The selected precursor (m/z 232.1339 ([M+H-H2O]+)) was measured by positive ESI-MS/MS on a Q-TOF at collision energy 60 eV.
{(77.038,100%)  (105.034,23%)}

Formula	C14H19NO3
Fragments	105.034 C7H5O+; 77.038 C6H5+
Name	2,2,3-trimethyl-3-(phenylformamido)butanoic acid
Smiles	CC(C)(NC(=O)c1ccccc1)C(C)(C)C(=O)O
